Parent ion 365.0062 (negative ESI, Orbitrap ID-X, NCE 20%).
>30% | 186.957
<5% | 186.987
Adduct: [M+HCOO]-
Neutral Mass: 320.0079
Candidate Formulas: C10H10Cl2N4O4 (+0.3 ppm), C11H13ClF4S2 (-1.0 ppm), C10H9ClF4O5 (+1.7 ppm), C14H9O7P (-1.9 ppm), C14H9FN2O2S2 (-3.0 ppm); 49 CHNOPSFCl formulas within 5 ppm
Formula: C10H10Cl2N4O4
Groups: alcohol; imidazole; pyrimidine; aryl chloride
Smiles: OCC1OC(n2cnc3c(Cl)nc(Cl)nc32)C(O)C1O
Name: 2,6-Dichloropurine riboside
